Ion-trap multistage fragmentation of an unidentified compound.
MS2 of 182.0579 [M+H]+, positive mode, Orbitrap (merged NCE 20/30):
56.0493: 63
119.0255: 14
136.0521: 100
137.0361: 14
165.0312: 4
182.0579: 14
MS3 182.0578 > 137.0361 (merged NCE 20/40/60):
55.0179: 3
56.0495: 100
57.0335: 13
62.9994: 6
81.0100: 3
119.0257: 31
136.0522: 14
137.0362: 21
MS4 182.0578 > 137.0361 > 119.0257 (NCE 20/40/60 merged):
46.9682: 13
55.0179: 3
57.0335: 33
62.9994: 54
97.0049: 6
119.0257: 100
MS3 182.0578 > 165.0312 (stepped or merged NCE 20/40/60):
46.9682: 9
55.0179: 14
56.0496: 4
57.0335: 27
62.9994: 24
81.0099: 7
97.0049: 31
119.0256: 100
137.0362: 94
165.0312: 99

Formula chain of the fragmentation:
C5H13NO4P+ -(CH3NO)-> C4H10O3P+ -(H2O)-> C4H8O2P+
C5H13NO4P+ -(H3N)-> C5H10O4P+
FORMULA: C5H12NO4P
NP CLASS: Amino acids and Peptides / Small peptides
SMILES: NC(CCP(C)(=O)O)C(=O)O
NAME: Phosphinothricin
MAIN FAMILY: Streptomycetaceae
